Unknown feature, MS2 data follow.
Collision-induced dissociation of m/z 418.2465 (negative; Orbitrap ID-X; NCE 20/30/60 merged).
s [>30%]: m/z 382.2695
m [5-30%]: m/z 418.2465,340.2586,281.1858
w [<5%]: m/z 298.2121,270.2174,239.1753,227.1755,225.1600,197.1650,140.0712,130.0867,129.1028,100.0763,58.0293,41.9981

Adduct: [M+Cl]-
Neutral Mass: 383.2784
Precursor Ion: C20H37ClN3O4-
Fragments: 382.2695 C20H36N3O4-, 340.2586 C18H34N3O3-, 298.2121 C15H28N3O3-, 281.1858 C15H25N2O3-, 227.1755 C12H23N2O2-, 100.0763 C5H10NO-, 58.0293 C2H4NO-
Neutral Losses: ClH (hydrogen chloride) to 382.2695
Diagnostic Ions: 41.9981 = cyanate
Formula: C20H37N3O4
Rdbe: 4
Class: Amino acids, peptides, and analogues
Groups: amide; aldehyde
Smiles: CCCCC(C=O)NC(=O)C(CC(C)C)NC(=O)C(CC(C)C)NC(C)=O
Name: Calpain inhibitor I
